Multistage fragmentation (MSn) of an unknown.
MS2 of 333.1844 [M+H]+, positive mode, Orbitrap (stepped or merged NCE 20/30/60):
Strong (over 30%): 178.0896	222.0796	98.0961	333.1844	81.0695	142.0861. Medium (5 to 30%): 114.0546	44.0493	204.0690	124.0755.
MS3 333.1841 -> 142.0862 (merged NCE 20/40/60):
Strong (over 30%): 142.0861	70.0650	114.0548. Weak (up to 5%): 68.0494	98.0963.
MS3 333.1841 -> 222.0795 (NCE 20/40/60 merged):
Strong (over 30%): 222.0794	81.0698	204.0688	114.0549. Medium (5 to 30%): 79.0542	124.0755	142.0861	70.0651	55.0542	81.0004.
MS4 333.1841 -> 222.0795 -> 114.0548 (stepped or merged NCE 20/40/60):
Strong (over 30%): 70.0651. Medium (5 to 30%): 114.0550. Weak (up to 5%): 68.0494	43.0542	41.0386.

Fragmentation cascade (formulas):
C15H29N2O4S+ -(C8H17NO2S)-> C7H12NO2+
formula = C15H28N2O4S
smiles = CS(=O)(=O)C1CCCN(C(=O)NCCC2CCOCC2)CC1
